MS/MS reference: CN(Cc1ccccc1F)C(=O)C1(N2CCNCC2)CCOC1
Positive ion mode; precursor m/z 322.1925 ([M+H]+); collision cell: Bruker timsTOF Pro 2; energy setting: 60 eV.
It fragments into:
big peaks, over 30%: m/z 155.119 [C8H15N2O+] 127.087 [C6H11N2O+] 99.092 [C5H11N2+] 84.069 [C4H8N2+] 83.061 [C4H7N2+]
mid-size peaks, 5 to 30%: m/z 126.092 [C7H12NO+] 112.077 [C6H10NO+] 109.045 [C7H6F+] 98.060 [C5H8NO+] 97.076 [C5H9N2+] 87.092 [C4H11N2+] 84.045 [C4H6NO+] 70.066 [C4H8N+]
small peaks, up to 5%: m/z 137.109 125.109 [C7H13N2+] 110.060 [C6H8NO+] 108.081 100.076 [C5H10NO+] 98.084 [C5H10N2+] 82.065 [C5H8N+]
